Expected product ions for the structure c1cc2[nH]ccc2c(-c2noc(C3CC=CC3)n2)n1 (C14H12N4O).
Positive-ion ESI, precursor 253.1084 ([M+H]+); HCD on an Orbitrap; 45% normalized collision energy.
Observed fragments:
big peaks (> 30 %) | 67.054 [C5H7+],159.067 [C8H7N4+]
mid-size peaks (5–30 %) | 135.055 [C7H7N2O+]
small peaks (≤ 5 %) | 65.038 [C5H5+],160.051,253.109 [C14H13N4O+]
